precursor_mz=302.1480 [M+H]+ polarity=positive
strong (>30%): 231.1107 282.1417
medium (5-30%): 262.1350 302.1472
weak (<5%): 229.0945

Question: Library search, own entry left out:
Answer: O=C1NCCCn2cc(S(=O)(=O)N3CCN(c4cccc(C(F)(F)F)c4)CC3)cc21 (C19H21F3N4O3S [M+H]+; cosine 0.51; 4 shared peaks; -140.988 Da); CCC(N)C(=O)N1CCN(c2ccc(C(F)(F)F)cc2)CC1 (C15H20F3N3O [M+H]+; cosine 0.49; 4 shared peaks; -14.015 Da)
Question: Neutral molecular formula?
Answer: C14H18F3N3O
Question: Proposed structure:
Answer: CC(N)C(=O)N1CCN(c2ccc(C(F)(F)F)cc2)CC1
Question: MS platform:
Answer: Bruker timsTOF Pro 2
Question: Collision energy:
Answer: 20 eV
Question: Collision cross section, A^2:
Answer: 167.8
